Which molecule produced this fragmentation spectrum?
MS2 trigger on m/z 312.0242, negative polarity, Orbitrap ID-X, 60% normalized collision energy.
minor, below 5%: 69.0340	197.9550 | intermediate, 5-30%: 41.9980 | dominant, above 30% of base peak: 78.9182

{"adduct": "[M-H]-", "formula": "C13H16BrNO3", "smiles": "c1c(Br)cccc1C(=O)NCC1(O)CCOCC1"}
